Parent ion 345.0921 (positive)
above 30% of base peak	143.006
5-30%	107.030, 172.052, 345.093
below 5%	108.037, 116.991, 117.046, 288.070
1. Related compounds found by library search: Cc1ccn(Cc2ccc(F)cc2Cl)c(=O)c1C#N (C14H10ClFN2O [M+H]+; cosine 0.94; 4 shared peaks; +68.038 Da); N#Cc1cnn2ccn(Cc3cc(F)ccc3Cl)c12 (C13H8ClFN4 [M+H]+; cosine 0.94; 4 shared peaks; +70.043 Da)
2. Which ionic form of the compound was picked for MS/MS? [M+H]+
3. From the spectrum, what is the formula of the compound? C17H14ClFN4O
4. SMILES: CN(Cc1c(F)cccc1Cl)C(=O)c1cnn(-c2ccccc2)n1
5. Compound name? N-[(2-chloro-6-fluorophenyl)methyl]-N-methyl-2-phenyl-2H-1,2,3-triazole-4-carboxamide
6. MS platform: Bruker timsTOF Pro 2
7. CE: stepped 20/40/60 eV
8. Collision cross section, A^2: 176.6
